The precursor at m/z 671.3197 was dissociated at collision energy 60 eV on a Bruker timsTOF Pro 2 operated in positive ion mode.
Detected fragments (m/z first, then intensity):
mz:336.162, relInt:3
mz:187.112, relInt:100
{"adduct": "[2M+H]+", "neutral_mass": "335.1555", "formula": "C18H25NO3S", "precursor_ion": "C36H51N2O6S2+", "smiles": "CS(=O)(=O)C1CCN(C(=O)c2ccc(C3CCCCC3)cc2)C1"}
